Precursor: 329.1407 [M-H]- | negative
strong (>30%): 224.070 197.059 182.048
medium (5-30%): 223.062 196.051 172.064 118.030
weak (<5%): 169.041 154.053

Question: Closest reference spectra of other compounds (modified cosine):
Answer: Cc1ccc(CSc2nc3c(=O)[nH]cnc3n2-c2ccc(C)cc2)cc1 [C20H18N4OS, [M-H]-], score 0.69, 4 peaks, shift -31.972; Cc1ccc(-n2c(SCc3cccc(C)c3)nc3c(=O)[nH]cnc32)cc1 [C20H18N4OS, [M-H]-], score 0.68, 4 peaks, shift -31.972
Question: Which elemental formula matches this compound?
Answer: C20H18N4O
Question: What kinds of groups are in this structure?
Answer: phenol, benzene ring, pyrimidine
Question: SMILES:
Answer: CC(Nc1ncnc2[nH]c(-c3ccc(O)cc3)cc12)c1ccccc1
Question: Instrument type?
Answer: Orbitrap ID-X
Question: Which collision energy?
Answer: 60% (normalized)
